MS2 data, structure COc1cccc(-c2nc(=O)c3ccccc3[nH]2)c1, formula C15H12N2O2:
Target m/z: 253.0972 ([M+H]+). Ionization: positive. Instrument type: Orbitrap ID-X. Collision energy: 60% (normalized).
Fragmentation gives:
65.0383 2 C5H5+
92.0491 7
95.0488 3 C6H7O+
119.0362 15
120.0441 5
134.0597 6
135.0437 3
137.0468 10
145.0393 3 C8H5N2O+
184.0629 9
209.0710 2 C13H9N2O+
210.0787 100 C13H10N2O+
235.0866 3 C15H11N2O+
238.0736 11 C14H10N2O2+
253.0971 9 C15H13N2O2+
